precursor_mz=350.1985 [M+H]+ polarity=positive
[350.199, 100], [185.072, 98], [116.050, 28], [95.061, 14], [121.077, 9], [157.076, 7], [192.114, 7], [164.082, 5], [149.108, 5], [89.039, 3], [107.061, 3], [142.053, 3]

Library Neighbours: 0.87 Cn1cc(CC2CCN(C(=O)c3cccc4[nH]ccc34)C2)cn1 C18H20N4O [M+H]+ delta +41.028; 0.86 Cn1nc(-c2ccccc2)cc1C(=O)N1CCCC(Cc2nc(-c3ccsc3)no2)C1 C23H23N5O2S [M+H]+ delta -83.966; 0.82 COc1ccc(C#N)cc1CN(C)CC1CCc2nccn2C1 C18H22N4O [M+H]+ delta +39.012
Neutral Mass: 349.1903
Formula: C20H23N5O
Fragments: 185.072 C11H9N2O+; 157.076 C10H9N2+; 121.077 C7H9N2+; 116.050 C8H6N+; 95.061 C5H7N2+
Smiles: c1(C(=O)N2CCC(c3ccnn3C)CC2)cc(-c2ccccc2)nn1C
Instrument: Bruker timsTOF Pro 2
Collision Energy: stepped 20/40/60 eV
Ccs: 196.2
